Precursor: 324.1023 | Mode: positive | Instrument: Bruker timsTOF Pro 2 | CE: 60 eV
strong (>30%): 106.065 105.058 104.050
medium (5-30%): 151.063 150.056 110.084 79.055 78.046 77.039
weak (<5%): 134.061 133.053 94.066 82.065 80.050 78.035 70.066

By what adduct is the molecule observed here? [M+H]+
Monoisotopic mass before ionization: 323.0940
Molecular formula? C14H17N3O4S
Unsaturation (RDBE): 8
Substructure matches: carboxylic acid; aniline nitrogen; sulfonamide; benzene ring; imidazole
Proposed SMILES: Cc1ccc(NS(=O)(=O)c2c[nH]c(C(C)C)n2)cc1C(=O)O
Any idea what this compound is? 2-methyl-5-[2-(propan-2-yl)-1H-imidazole-4-sulfonamido]benzoic acid
